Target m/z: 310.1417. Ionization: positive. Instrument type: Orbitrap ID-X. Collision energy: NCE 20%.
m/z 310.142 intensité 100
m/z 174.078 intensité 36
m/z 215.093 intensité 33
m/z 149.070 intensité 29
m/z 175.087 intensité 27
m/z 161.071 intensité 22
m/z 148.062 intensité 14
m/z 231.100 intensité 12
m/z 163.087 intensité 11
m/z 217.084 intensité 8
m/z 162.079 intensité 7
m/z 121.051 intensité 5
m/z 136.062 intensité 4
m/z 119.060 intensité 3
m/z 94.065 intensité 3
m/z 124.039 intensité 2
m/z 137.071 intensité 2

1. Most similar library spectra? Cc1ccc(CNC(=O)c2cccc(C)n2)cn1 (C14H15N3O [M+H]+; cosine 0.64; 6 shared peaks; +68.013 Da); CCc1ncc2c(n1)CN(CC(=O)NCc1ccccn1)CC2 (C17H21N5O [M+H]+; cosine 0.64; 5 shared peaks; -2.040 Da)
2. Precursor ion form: [M+H]+
3. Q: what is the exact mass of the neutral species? 309.1338
4. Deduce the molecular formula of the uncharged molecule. C15H15N7O
5. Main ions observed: 231.100 C10H11N6O+; 217.084 C9H9N6O+; 175.087 C10H11N2O+; 174.078 C8H8N5+; 163.087 C9H11N2O+; 161.071 C9H9N2O+; 149.070 C6H7N5+; 148.062 C6H6N5+
6. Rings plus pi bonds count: 12
7. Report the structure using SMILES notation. CN(C(=O)c1ccccn1)C1CN(c2ccc3nncn3n2)C1
